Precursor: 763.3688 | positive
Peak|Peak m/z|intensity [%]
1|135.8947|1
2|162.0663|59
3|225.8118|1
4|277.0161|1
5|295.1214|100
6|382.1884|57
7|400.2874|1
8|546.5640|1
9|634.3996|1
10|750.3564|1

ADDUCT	[2M+H]+
FORMULA	C20H23N5O3
SMILES	Cc1ccc(NC(=O)c2cnc(C3CC3)nc2N)cc1C(=O)N1CCOCC1
INSTRUMENT	Bruker timsTOF Pro 2
COLLISION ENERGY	60 eV
CCS	281.4
